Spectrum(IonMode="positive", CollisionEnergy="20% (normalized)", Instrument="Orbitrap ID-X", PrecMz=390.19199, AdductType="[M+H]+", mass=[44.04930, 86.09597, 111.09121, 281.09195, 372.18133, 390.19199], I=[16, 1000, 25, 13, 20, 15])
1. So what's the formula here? C22H23N5O2
2. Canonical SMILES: CC(C)CC(N)c1noc(-c2nn(Cc3ccccc3)c(=O)c3ccccc23)n1
